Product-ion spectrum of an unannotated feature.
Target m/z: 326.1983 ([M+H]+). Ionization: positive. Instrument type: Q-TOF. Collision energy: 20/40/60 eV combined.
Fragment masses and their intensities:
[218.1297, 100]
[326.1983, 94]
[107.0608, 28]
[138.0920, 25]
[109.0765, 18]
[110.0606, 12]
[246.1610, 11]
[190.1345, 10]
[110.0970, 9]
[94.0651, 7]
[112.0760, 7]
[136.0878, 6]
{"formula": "C18H23N5O", "smiles": "Cc1ccc(NC(=O)C2CCN(C(C)c3ncccn3)CC2)nc1"}
